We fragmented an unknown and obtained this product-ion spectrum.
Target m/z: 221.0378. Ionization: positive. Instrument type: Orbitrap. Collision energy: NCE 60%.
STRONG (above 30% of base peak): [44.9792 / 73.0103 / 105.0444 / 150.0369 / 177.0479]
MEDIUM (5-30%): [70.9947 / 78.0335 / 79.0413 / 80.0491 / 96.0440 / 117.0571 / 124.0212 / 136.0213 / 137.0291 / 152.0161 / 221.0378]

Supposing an [M+H]+ ion, M works out to 221.0378 - 1.0073 = 220.0305 Da.
Exam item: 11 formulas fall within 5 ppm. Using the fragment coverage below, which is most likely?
C10H8N2O2S -0.6 ppm, 100%
C7H12ClF3S +2.2 ppm, 32%
C5H9ClN6S +3.3 ppm, 38%
C7H6F2N2O4 +4.4 ppm, 29%
C5H11F3N2S2 -4.8 ppm, 32%
For C10H8N2O2S, m/z 177.0479 corresponds to C9H9N2S+; C5H9ClN6S offers no such fragment.
Fragments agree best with C10H8N2O2S, which has 8 rings plus double bonds and a -0.6 ppm error.
Going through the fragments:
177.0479 C9H9N2S+, loss of carbon dioxide (CO2)
80.0491 C5H6N+, loss of C5H3NO2S
79.0413 C5H5N+, loss of C5H4NO2S
78.0335 C5H4N+, loss of C5H5NO2S
For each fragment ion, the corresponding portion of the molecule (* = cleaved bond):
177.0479 *c1sc(-c2cccnc2)nc1C
80.0491 *c1cccnc1
79.0413 *c1cccnc1
78.0335 *c1cccnc1
With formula C10H8N2O2S, the structure that explains the spectrum is Cc1nc(-c2cccnc2)sc1C(=O)O.
